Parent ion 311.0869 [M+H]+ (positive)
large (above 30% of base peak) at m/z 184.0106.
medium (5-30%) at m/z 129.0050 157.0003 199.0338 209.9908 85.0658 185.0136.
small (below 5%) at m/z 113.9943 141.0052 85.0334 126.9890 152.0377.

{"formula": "C14H15FN2O3S", "smiles": "COc1cc(F)cc2sc(NC(=O)C3CCCCO3)nc12", "instrument": "Bruker timsTOF Pro 2", "collision_energy": "60 eV", "ccs": "170.0"}
